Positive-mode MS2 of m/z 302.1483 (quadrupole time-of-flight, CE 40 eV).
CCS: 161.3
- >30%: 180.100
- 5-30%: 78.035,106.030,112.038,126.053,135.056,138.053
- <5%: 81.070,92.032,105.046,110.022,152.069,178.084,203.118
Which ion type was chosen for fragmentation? [M+H]+. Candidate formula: C14H18F3N3O. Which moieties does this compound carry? amide; tertiary amine; pyridine; piperidine; trifluoromethyl. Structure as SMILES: O=C(NCC1CCN(CC(F)(F)F)CC1)c1ccccn1.
